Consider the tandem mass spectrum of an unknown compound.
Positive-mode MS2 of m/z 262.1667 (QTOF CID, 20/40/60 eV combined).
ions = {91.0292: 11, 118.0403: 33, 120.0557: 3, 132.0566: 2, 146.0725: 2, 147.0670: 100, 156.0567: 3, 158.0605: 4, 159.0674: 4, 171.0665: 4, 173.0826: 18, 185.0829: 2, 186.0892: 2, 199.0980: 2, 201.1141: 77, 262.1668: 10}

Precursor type [M+H]+; M(neutral) = 262.1667 - 1.0073 = 261.1594 Da.
Within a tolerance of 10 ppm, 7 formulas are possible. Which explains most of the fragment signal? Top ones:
C13H19N5O +1.8 ppm, 96%
C11H24N3O2P -4.6 ppm, 80%
C12H24ClN3O -5.2 ppm, 77%
Selected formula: C13H19N5O (error +1.8 ppm, RDBE 7).
Interpreting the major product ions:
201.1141 C11H13N4+, loss of C2H7NO
173.0826 C9H9N4+, loss of C4H11NO
171.0665 C9H7N4+, loss of C4H13NO
159.0674 C8H7N4+, loss of C5H13NO
147.0670 C7H7N4+, loss of C6H13NO
118.0403 C6H4N3+, loss of C7H16N2O
91.0292 C5H3N2+, loss of C8H17N3O
Substructures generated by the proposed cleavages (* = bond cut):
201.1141 *C1CCN(c2ccc(C#N)c(N)n2)CC1
118.0403 *c1ccc(C#N)c(N)n1
91.0292 *c1ccc(*)c(N)n1
All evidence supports C13H19N5O with the connectivity N(CCO)C1CCN(c2ccc(C#N)c(N)n2)CC1.
